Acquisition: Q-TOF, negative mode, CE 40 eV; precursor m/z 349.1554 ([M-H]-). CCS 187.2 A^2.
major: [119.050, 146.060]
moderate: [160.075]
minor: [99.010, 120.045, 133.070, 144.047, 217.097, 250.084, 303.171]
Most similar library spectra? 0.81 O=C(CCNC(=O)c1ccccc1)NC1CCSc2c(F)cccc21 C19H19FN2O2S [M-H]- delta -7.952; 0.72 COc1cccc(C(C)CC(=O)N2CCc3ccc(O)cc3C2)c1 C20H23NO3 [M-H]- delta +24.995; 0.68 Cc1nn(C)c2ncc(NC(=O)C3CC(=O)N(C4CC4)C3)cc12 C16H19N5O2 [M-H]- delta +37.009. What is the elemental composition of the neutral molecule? C21H22N2O3. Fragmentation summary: 250.084 C16H12NO2-; 160.075 C10H10NO-; 146.060 C9H8NO-; 119.050 C8H7O-. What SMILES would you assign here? COc1cccc2c1CN(C(=O)c1cccc(C(=O)NC3CC3)c1)CC2.
